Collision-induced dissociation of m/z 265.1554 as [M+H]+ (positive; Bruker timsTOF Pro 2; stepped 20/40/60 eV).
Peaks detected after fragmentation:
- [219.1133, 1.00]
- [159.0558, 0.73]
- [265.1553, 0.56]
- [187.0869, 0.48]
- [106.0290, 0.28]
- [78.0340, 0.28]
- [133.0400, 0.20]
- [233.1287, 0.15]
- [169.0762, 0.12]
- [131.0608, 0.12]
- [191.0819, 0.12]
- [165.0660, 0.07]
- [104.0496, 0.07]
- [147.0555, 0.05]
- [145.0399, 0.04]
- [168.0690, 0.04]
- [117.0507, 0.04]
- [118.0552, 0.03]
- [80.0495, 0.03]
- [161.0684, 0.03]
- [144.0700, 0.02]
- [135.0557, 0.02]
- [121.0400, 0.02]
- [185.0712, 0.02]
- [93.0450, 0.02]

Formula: C14H20N2O3
Rdbe: 6
Smiles: CCOC1CCCN(c2ncccc2C(=O)OC)C1
